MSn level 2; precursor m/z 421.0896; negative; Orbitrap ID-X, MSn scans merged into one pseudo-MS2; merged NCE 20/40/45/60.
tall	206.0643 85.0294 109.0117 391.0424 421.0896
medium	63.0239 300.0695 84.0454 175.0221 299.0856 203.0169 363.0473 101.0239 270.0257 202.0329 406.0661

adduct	[M-H]-
precursor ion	C19H21N2O5S2-
formula	C19H22N2O5S2
smiles	COc1ccc(NS(=O)(=O)c2cc3c(s2)CCN(C(=O)C2CC2)C3)cc1OC
name	5-CYCLOPROPANECARBONYL-N-(3,4-DIMETHOXYPHENYL)-4H,5H,6H,7H-THIENO[3,2-C]PYRIDINE-2-SULFONAMIDE
